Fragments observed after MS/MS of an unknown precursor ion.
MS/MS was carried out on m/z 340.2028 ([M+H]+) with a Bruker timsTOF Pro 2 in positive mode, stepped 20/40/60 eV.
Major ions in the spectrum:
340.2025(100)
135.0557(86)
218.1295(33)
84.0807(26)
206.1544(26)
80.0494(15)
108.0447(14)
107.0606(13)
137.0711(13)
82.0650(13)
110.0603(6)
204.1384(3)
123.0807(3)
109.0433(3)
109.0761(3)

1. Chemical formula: C20H25N3O2
2. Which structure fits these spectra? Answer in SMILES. C(C)c1ncncc1C(=O)N1CCC(Oc2ccc(C)c(C)c2)CC1
